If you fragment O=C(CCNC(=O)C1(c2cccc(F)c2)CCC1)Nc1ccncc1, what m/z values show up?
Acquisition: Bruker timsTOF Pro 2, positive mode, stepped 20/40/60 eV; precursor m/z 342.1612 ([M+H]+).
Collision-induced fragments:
342.1615 -> I=77 = C19H21FN3O2+ / 248.1088 -> I=5 = C14H15FNO2+ / 149.0751 -> I=60 = C10H10F+ / 134.0534 -> I=2 = C9H7F+ / 121.0453 -> I=6 = C8H6F+
109.0456 -> I=14 = C7H6F+ / 95.0613 -> I=100 / 78.0349 -> I=3
Collision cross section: 181.4
